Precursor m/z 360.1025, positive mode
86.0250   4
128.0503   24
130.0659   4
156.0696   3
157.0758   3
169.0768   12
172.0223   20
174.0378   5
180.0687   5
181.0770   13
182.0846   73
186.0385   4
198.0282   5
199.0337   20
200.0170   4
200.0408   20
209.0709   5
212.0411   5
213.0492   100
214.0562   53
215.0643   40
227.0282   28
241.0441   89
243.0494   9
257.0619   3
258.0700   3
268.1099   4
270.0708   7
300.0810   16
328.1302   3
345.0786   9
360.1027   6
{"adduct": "[M+H]+", "formula": "C17H17N3O4S", "smiles": "COC(=O)C(O)CNC(=O)c1cc2c(C)nn(-c3ccccc3)c2s1", "instrument": "Bruker timsTOF Pro 2", "collision_energy": "40 eV", "ccs": "190.7"}
